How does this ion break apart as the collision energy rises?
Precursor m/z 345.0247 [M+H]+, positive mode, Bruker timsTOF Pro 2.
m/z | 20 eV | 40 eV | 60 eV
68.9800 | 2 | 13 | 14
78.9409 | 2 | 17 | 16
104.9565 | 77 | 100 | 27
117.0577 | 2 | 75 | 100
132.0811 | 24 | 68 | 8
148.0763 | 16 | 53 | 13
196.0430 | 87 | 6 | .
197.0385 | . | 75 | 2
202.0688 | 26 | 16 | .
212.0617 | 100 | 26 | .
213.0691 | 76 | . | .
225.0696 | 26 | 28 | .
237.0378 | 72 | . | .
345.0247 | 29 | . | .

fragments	225.0696 C10H13N2O2S+, 213.0691 C9H13N2O2S+, 212.0617 C9H12N2O2S+, 197.0385 C8H9N2O2S+, 196.0430 C9H10NO2S+, 132.0811 C9H10N+
formula	C12H13ClN4O2S2
smiles	CC1Cc2cc(S(N)(=O)=O)ccc2N1Cc1nnsc1Cl
